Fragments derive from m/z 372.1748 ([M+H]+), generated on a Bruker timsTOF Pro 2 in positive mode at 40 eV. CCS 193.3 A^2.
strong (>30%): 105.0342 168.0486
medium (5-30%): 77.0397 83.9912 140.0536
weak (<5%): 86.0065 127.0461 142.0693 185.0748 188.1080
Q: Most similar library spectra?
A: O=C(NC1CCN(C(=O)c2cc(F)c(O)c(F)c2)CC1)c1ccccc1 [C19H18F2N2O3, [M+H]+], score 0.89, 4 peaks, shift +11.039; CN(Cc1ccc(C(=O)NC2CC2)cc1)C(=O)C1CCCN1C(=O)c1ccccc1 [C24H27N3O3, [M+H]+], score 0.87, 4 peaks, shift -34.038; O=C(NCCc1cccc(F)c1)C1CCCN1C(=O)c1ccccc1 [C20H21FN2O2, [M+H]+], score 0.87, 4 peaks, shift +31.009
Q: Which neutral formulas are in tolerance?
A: C14H31Cl2N5S (-0.5 ppm), C14H24F3N3O5 (+1.9 ppm), C20H25N3O2S (+2.1 ppm), C14H27F2N3O4S (-4.1 ppm), C16H31ClFNO3S (-5.9 ppm); 70 CHNOPSFCl formulas within 10 ppm
Q: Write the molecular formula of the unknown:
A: C20H25N3O2S
Q: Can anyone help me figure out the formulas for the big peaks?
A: 168.0486 C8H10NOS+, 140.0536 C7H10NS+, 105.0342 C7H5O+, 83.9912 C3H2NS+, 77.0397 C6H5+
Q: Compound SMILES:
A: CC(C)(C)c1ncc(C(=O)NC2CCN(C(=O)c3ccccc3)CC2)s1
